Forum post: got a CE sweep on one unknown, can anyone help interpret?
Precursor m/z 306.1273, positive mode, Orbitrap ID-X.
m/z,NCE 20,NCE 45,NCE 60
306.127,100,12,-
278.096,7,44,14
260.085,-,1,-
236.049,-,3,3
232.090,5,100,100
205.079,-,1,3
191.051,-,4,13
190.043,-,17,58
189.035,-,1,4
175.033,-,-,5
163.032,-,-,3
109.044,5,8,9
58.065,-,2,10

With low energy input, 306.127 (C15H20N3O2S+) is the prominent product ion; with high energy input, 232.090 (C12H14N3S+) is.
ADDUCT	[M+H]+
FRAGMENTS	278.096 C13H16N3O2S+, 232.090 C12H14N3S+, 191.051 C9H9N3S+, 190.043 C9H8N3S+, 58.065 C3H8N+
FORMULA	C15H19N3O2S
SMILES	C(CC)Nc1ncnc2sc3c(c12)C(C(=O)OCC)CC3
